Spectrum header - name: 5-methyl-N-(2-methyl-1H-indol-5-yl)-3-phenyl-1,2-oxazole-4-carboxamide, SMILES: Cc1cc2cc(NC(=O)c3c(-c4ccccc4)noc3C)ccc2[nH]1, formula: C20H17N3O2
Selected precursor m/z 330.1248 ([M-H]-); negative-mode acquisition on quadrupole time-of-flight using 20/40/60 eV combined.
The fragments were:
82.030	10	C4H4NO-
115.043	4	C8H5N-
116.051	4	C8H6N-
144.069	8	C9H8N2-
155.061	7	C10H7N2-
158.062	18	C10H8NO-
170.048	6	C10H6N2O-
171.057	53	C10H7N2O-
183.056	7	C11H7N2O-
184.065	22	C11H8N2O-
185.072	21	C11H9N2O-
212.059	12
227.083	68
244.100	7
288.113	7	C18H14N3O-
330.126	100	C20H16N3O2-
Ion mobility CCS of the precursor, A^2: 178.5
